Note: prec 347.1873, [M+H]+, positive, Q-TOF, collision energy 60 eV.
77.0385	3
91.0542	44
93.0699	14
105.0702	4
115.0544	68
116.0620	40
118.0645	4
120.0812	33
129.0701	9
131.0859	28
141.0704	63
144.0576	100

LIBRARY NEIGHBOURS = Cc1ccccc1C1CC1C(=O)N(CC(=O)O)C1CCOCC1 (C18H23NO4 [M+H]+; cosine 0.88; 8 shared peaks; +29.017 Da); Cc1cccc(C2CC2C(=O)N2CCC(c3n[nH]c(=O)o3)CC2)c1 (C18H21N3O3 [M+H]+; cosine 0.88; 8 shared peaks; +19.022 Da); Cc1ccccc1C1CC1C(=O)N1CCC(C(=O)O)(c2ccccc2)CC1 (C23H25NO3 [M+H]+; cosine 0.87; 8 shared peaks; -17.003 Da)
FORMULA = C21H22N4O
FRAGMENTS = 141.0704 C11H9+, 120.0812 C8H10N+, 116.0620 C9H8+, 115.0544 C9H7+, 91.0542 C7H7+
NAME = 2-(2-methylphenyl)-N-({2-[(1H-1,2,4-triazol-1-yl)methyl]phenyl}methyl)cyclopropane-1-carboxamide
SMILES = Cc1ccccc1C1CC1C(=O)NCc1ccccc1Cn1cncn1
